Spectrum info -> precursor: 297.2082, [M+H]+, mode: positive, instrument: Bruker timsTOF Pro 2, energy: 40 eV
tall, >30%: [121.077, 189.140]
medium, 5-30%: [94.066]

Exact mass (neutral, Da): 296.2001
Formulas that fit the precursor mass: C18H24N4 (+2.8 ppm), C17H29ClN2 (-3.4 ppm), C12H26F2N4O2 (-4.9 ppm), C13H30FN2O2P (-6.6 ppm); 12 CHNOPSFCl formulas within 10 ppm
What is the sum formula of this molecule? C18H24N4
Product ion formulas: 189.140 C12H17N2+, 121.077 C7H9N2+, 94.066 C6H8N+
In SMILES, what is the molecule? c1cncc(CNC2CCCc3cn(C4CCCC4)nc32)c1
